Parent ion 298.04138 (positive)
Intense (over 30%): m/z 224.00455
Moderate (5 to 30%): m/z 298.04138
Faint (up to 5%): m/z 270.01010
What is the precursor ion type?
[M+H]+
What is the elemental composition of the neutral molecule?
C12H12ClN3O2S
What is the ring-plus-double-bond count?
8
Inferred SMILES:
CCOC(=O)Cc1csc(Nc2ccc(Cl)cn2)n1
MS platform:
Orbitrap ID-X
Collision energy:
NCE 30
